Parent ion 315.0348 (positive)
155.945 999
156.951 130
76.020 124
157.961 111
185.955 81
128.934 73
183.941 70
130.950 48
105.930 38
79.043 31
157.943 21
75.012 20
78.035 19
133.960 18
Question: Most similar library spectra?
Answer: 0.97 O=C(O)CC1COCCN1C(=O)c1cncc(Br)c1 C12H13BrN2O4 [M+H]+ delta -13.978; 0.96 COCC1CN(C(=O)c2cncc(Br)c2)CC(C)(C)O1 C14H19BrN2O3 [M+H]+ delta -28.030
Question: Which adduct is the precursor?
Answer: [M+H]+
Question: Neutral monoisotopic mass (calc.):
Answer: 314.0266
Question: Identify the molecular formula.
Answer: C12H15BrN2O3
Question: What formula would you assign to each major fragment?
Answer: 185.955 C6H5BrNO+, 183.941 C6H3BrNO+, 157.961 C5H5BrN+, 155.945 C5H3BrN+, 76.020 C5H2N+
Question: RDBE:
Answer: 6
Question: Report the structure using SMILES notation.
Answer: COC1CC(CO)N(C(=O)c2cncc(Br)c2)C1
Question: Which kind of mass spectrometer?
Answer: Bruker timsTOF Pro 2
Question: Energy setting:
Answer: 60 eV
Question: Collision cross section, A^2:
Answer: 163.7
